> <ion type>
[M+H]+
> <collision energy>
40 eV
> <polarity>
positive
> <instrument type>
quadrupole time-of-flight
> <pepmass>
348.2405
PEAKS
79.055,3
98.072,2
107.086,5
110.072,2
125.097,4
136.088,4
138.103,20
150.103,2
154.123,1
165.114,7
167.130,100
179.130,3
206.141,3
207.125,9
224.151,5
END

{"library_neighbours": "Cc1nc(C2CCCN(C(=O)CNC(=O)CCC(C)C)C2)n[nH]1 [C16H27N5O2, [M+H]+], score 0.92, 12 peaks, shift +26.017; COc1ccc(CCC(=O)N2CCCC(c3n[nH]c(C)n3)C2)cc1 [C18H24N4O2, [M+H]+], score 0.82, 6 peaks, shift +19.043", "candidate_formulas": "C17H34ClN3O2 (-2.1 ppm), C18H29N5O2 (+3.2 ppm), C13H27F2N9 (-7.3 ppm); 12 CHNOPSFCl formulas within 10 ppm", "formula": "C18H29N5O2", "smiles": "Cc1nc(C2CCCN(C(=O)CNC(=O)CCC3CCCC3)C2)n[nH]1", "name": "3-cyclopentyl-N-{2-[3-(5-methyl-1H-1,2,4-triazol-3-yl)piperidin-1-yl]-2-oxoethyl}propanamide"}
